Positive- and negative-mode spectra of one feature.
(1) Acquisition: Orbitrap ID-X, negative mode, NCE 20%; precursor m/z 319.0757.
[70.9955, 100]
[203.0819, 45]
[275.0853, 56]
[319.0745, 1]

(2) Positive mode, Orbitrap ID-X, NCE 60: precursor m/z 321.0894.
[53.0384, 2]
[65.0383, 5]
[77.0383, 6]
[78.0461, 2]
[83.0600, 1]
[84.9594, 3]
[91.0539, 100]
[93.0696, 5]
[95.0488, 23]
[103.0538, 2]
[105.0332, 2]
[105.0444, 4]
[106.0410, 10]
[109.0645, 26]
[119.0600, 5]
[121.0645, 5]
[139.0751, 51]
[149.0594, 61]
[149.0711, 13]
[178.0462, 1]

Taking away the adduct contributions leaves 320.0830 from 319.0757 as [M-H]-, 320.0821 from 321.0894 as [M+H]+.
Best-fit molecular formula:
C15H16N2O4S
Determine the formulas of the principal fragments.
from the [M-H]- precursor, 275.0853 C14H15N2O2S-
Top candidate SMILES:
COc1cc(C(=O)NCc2nc(C)c(C(=O)O)s2)ccc1C
